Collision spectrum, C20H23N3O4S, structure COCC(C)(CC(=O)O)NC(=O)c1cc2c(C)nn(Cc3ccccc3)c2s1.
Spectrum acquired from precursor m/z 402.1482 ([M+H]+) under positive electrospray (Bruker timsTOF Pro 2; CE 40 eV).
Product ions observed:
91.055	100
95.062	4
113.061	3
147.027	4
165.012	20
212.053	2
229.080	25
255.059	7
CCS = 202.7
